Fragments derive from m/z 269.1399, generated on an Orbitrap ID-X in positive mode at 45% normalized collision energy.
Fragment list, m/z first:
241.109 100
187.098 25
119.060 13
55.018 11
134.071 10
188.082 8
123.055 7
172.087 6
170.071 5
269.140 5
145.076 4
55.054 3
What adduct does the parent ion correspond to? [M+H]+
What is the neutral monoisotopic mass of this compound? 268.1324
Candidate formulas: C15H16N4O (+0.8 ppm), C7H20N6O3S (+3.2 ppm), C12H17FN4O2 (-3.5 ppm); 7 CHNOPSFCl formulas within 5 ppm
Neutral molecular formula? C15H16N4O
Assigned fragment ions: 241.109 C13H13N4O+, 187.098 C10H11N4+, 145.076 C9H9N2+, 123.055 C6H7N2O+, 119.060 C7H7N2+, 55.054 C4H7+
Identify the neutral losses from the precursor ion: C2H4 (ethylene) to 241.109
Functional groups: benzene ring; imidazole
Any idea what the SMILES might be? c1ccc2c(c1)ncn2CCc1noc(C2CCC2)n1
